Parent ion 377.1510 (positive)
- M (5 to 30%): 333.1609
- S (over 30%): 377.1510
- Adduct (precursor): [M+H]+
- Neutral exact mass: 376.1423
- Formula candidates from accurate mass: C14H22ClFN6O3 (+3.0 ppm), C22H20N2O4 (+3.8 ppm), C15H30Cl2O6 (+4.7 ppm); 54 CHNOPSFCl formulas within 5 ppm
- Which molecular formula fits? C22H20N2O4
- Precursor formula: C22H21N2O4+
- Class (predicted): Alkaloids and derivatives > Camptothecins
- Structure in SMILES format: c12cc3n(c(=O)c1COC(=O)C2(O)CC)Cc1c-3nc2ccccc2c1CC
- Record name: 7-Ethylcamptothecin
- MS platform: Orbitrap ID-X
- Energy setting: 20% (normalized)
